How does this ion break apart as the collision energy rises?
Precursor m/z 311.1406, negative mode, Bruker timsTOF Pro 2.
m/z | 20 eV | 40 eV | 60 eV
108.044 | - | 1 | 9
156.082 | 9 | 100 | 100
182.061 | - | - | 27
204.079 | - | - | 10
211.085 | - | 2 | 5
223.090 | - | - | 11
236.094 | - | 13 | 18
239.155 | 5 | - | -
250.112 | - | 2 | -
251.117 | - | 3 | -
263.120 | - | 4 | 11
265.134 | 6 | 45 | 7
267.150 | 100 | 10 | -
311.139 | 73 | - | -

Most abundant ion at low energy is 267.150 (C17H19N2O-); at high energy it is 156.082 (C11H10N-).
Question: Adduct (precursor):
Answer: [M-H]-
Question: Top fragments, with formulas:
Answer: 267.150 C17H19N2O-; 265.134 C17H17N2O-; 263.120 C17H15N2O-; 236.094 C15H12N2O-; 182.061 C12H8NO-; 156.082 C11H10N-
Question: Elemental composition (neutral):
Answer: C18H20N2O3
Question: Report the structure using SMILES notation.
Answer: C(=O)(c1cc2cc(C)ccc2nc1C)N1CCCCC1C(=O)O
Question: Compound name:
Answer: 1-(2,6-dimethylquinoline-3-carbonyl)piperidine-2-carboxylic acid
